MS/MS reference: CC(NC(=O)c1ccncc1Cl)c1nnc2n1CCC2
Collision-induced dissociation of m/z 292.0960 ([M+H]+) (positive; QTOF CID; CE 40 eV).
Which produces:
strong (>30%): 110.072 [C5H8N3+] 136.088 [C7H10N3+] 139.990 [C6H3ClNO+]
medium (5-30%): 108.056 [C5H6N3+] 111.995 [C5H3ClN+]
weak (<5%): 82.041 [C3H4N3+] 84.985 183.032 [C8H8ClN2O+] 292.097 [C13H15ClN5O+]
